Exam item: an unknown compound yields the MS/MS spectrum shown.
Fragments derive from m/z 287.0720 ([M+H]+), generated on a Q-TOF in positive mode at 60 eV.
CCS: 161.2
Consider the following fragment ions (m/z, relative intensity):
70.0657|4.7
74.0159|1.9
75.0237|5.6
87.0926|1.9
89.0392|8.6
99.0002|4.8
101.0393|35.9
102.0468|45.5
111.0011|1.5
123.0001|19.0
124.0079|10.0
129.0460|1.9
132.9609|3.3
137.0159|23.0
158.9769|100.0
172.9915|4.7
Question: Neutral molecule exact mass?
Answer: 286.0640
Question: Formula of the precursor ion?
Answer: C13H17Cl2N2O+
Question: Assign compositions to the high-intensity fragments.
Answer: 158.9769 C7H5Cl2+; 102.0468 C8H6+; 101.0393 C8H5+
Question: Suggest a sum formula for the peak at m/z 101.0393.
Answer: C8H5+
Question: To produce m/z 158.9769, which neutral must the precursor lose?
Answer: C6H12N2O
Question: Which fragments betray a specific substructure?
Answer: 70.0657 = pyrrolinium (proline/pyrrolidine immonium)
Question: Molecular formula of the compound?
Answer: C13H16Cl2N2O
Question: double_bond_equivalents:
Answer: 6
Question: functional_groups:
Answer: amide; primary amine; benzene ring; pyrrolidine; aryl chloride
Question: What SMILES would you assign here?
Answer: NC1CCN(C(=O)CCc2ccc(Cl)cc2Cl)C1
